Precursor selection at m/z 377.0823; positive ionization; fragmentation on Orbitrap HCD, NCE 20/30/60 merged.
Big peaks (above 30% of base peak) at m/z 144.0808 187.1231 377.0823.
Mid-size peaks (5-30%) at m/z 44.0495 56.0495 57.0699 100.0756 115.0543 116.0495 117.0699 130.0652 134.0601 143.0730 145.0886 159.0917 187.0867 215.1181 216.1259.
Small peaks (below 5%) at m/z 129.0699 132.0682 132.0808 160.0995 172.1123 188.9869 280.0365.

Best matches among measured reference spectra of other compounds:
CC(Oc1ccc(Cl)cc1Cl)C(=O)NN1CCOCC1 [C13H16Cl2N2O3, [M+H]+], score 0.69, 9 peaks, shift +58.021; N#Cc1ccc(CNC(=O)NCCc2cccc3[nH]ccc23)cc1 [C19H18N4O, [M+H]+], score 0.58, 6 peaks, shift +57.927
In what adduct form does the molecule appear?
[M+H]+
Computed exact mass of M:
376.0745
Candidate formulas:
C19H18Cl2N2O2 (+1.3 ppm), C25H12O4 (+3.9 ppm), C14H17F5O4S (-4.6 ppm); 84 CHNOPSFCl formulas within 5 ppm
Elemental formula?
C19H18Cl2N2O2
Annotated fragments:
216.1259 C13H16N2O+, 215.1181 C13H15N2O+, 187.1231 C12H15N2+, 159.0917 C10H11N2+, 144.0808 C10H10N+, 143.0730 C10H9N+, 117.0699 C9H9+, 116.0495 C8H6N+
Deduced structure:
c1cccc2c1C(=NNC(=O)C(C)Oc1ccc(Cl)cc1Cl)CCC2
